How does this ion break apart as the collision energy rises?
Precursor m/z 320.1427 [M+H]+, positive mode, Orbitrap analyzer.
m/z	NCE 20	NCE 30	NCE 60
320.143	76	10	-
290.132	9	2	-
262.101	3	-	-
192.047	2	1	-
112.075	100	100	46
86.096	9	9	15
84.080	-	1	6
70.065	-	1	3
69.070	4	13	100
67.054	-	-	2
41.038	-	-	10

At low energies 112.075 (C6H10NO+) dominates the spectrum; 69.070 (C5H9+) does so at high energies.
Empirical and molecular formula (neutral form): C16H21N3O2S. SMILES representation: CC1(C)Cc2c(sc(NC(=O)N3CCCCC3)c2C#N)CO1.
